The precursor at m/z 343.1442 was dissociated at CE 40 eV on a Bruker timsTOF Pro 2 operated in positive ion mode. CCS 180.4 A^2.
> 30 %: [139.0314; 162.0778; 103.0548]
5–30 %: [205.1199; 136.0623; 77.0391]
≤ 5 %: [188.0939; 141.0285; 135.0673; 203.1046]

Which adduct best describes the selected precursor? [M+H]+. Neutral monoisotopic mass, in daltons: 342.1360. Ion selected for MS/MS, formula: C17H20ClN6+. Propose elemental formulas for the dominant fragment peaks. 162.0778 C7H8N5+, 139.0314 C8H8Cl+, 103.0548 C8H7+. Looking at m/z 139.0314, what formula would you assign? C8H8Cl+. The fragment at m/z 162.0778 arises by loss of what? C10H12ClN. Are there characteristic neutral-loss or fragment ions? 136.0623 = protonated adenine, 77.0391 = phenyl. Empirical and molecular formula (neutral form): C17H19ClN6. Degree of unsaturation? 11. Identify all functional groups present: tertiary amine; aniline nitrogen; benzene ring; piperazine; imidazole; pyrimidine; aryl chloride. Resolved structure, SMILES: CC(c1ccccc1Cl)N1CCN(c2ncnc3nc[nH]c23)CC1.
